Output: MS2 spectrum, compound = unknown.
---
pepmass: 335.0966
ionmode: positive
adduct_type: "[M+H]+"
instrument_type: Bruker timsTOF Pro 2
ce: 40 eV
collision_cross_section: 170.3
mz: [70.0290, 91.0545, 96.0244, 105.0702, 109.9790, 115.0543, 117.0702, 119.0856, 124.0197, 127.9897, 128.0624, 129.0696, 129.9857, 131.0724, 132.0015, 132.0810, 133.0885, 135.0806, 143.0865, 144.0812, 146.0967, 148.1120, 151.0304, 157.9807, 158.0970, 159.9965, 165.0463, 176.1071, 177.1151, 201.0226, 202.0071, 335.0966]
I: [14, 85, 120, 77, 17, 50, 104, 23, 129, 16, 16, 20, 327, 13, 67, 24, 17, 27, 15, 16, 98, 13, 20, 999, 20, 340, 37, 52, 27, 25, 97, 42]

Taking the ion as [M+H]+, the neutral mass is 335.0966 - 1.0073 = 334.0893 Da.
How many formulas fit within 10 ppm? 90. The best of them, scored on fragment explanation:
C13H17F2N2O4P -0.2 ppm, 100%
C14H17ClF2N2O3 -0.8 ppm, 100%
C12H13F3N4O4 +1.3 ppm, 100%
C18H14N4OS +1.5 ppm, 100%
C17H16ClFN2O2 +2.7 ppm, 100%
Both C17H16ClFN2O2 and C12H13F3N4O4 annotate the same product ions, yet the formula is C17H16ClFN2O2 (+2.7 ppm, RDBE 10).
Product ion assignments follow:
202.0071 C8H6ClFNO2+, loss of C9H11N
159.9965 C6H4ClFNO+, loss of C11H13NO
157.9807 C6H2ClFNO+, loss of C11H15NO
146.0967 C10H12N+, loss of C7H5ClFNO2
129.9857 C5H2ClFN+, loss of C12H15NO2
124.0197 C6H3FNO+, loss of C11H14ClNO
117.0702 C9H9+, loss of C8H8ClFN2O2
96.0244 C5H3FN+, loss of C12H14ClNO2
91.0545 C7H7+, loss of C10H10ClFN2O2
Substructure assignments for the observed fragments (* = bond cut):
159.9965 *C(=O)c1cncc(F)c1Cl
157.9807 *C(=O)c1cncc(F)c1Cl
129.9857 *c1cncc(F)c1Cl
124.0197 *C(=O)c1cncc(F)c1*
Confirmed: c1cccc(C2(C)CN(C(=O)c3cncc(F)c3Cl)CCO2)c1 (C17H16ClFN2O2).
